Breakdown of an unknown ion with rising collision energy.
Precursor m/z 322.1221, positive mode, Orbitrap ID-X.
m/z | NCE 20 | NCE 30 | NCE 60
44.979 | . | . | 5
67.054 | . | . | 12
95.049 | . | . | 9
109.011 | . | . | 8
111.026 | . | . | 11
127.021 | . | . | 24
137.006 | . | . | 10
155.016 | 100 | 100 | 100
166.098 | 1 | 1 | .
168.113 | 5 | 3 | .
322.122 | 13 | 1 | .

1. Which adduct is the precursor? [M+H]+
2. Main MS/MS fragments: 155.016 C7H7O2S+; 137.006 C7H5OS+; 127.021 C6H7OS+; 111.026 C6H7S+; 67.054 C5H7+
3. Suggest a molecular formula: C15H19N3O3S
4. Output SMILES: Cc1noc(C2CCCN(Cc3cc(C(=O)O)sc3C)C2)n1
